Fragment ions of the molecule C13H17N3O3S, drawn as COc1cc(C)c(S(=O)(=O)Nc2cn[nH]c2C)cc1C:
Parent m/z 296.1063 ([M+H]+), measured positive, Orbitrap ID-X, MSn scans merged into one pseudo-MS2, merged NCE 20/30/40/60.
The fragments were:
high (30-100%): 56.037,96.056 [C4H6N3+],296.107 [C13H18N3O3S+]. mid (5-30%): 42.034,97.063 [C4H7N3+],107.049,122.072 [C8H10O+],183.047 [C9H11O2S+].
